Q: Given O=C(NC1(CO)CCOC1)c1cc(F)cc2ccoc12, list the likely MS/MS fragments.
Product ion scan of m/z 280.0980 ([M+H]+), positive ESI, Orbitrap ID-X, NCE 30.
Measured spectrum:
71.0490 | 4 <C4H7O+>,
83.0490 | 5 <C5H7O+>,
100.0756 | 2 <C5H10NO+>,
101.0596 | 2 <C5H9O2+>,
163.0189 | 100 <C9H4FO2+>,
180.0456 | 4 <C9H7FNO2+>,
262.0874 | 7 <C14H13FNO3+>,
280.0982 | 9 <C14H15FNO4+>
